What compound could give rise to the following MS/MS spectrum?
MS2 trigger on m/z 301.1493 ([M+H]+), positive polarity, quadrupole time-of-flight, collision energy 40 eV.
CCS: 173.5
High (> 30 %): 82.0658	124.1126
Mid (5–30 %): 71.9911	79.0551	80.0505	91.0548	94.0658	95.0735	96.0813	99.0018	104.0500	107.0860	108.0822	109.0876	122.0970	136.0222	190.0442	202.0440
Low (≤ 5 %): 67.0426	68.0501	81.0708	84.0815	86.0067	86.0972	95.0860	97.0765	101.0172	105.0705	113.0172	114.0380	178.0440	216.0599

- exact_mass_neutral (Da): 300.1409
- Precursor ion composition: C16H21N4S+
- Which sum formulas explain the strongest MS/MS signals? 202.0440 C10H8N3S+; 124.1126 C8H14N+; 82.0658 C5H8N+
- Fragment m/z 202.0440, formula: C10H8N3S+
- Neutral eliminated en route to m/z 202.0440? C6H13N
- Give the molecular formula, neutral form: C16H20N4S
- From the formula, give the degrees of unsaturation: 9
- Anyone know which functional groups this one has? tertiary amine, aniline nitrogen, benzene ring, pyrrolidine
- Title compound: N-(1-cyclopropyl-5-methylpyrrolidin-3-yl)-3-phenyl-1,2,4-thiadiazol-5-amine
- Elucidated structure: CC1CC(Nc2nc(-c3ccccc3)ns2)CN1C1CC1
